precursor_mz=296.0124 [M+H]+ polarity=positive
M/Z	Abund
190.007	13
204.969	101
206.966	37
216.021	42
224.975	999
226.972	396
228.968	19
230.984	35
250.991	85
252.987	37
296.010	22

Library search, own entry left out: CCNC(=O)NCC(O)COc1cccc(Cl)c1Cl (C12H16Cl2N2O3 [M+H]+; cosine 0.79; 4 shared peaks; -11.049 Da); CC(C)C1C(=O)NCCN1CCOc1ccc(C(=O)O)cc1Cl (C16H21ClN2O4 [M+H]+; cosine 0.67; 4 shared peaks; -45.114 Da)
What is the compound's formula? C11H9ClF3NOS
Assigned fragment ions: 250.991 C10H7ClF3S+, 224.975 C8H5ClF3S+, 204.969 C8H4ClF2S+
Groups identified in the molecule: nitrile, benzene ring, trifluoromethyl, aryl chloride
Report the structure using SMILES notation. N#CCCCS(=O)c1ccc(Cl)c(C(F)(F)F)c1
Instrument: Bruker timsTOF Pro 2
CE: 20 eV
CCS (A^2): 158.8
